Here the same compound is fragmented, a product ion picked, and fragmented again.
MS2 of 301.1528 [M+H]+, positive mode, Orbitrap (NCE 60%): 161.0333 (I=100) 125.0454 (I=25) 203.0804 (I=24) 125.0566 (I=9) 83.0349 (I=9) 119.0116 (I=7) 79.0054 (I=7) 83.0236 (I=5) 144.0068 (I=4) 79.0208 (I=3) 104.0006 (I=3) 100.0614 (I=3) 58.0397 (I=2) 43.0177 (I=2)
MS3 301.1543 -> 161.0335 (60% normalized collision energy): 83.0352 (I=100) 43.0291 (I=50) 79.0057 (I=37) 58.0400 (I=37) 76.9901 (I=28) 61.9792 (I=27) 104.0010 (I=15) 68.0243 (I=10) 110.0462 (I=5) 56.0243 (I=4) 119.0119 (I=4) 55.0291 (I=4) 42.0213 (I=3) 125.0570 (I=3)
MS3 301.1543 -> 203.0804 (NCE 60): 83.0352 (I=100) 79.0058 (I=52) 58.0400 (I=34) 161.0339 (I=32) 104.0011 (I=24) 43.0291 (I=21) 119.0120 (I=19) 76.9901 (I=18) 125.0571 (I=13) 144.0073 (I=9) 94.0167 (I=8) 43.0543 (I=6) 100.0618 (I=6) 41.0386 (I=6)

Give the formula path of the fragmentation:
C12H22ClN6O+ -(C6H10O)-> C6H12ClN6+
Anyone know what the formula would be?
C12H21ClN6O
Compound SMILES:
CCCCN(NC(C)=O)c1nc(Cl)nc(NC(C)C)n1
